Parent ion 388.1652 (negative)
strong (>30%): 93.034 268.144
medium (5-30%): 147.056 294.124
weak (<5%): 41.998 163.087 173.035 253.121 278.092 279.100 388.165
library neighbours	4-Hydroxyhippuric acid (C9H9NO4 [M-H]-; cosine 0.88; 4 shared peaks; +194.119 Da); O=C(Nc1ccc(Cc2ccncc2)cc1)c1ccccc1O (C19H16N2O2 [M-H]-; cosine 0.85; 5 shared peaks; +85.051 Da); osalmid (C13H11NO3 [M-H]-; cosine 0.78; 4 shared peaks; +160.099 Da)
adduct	[M-H]-
formula	C23H23N3O3
fragments	294.124 C17H16N3O2-; 268.144 C16H18N3O-; 147.056 C8H7N2O-; 93.034 C6H5O-
class	Benzene and substituted derivatives / Anilides
groups	amide, phenol, aniline nitrogen, benzene ring
smiles	Cc1ccc(NC(=O)c2cccc(N(C)C)c2)cc1NC(=O)c1ccc(O)cc1
instrument	Orbitrap ID-X
collision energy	NCE 45
